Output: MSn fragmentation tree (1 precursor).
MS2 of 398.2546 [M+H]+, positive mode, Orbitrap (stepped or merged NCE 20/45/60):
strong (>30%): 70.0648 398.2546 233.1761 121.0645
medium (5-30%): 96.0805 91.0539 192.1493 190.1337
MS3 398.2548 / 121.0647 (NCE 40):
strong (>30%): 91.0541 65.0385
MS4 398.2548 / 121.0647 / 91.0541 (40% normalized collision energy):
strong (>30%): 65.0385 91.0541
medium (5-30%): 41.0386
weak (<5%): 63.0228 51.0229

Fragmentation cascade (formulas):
C22H32N5O2+, minus C14H23N5O gives C8H9O+, minus CH2O gives C7H7+
Elemental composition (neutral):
C22H31N5O2
Predicted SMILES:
c1(OC)ccccc1CNC(=O)CN1CCC(c2nc(C)n3c2CNCC3)CC1
